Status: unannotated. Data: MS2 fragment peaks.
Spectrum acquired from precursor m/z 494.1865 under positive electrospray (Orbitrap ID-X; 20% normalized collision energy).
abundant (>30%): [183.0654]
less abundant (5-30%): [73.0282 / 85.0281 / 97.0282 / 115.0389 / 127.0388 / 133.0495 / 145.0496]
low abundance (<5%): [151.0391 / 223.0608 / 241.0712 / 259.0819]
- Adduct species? [M+NH4]+
- Calc. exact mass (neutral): 476.1530
- Fragment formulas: 183.0654 C9H11O4+; 115.0389 C5H7O3+; 73.0282 C3H5O2+
- Fragment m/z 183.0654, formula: C9H11O4+
- Candidate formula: C20H28O13
- Can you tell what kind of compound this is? Organooxygen compounds / Carbohydrates and carbohydrate conjugates
- Moieties: ester; alcohol; methoxy; glycoside; benzene ring
- Report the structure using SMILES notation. COC(=O)c1ccc(OC)cc1OC1OC(COC2OCC(O)C(O)C2O)C(O)C(O)C1O
- What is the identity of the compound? Primeverin
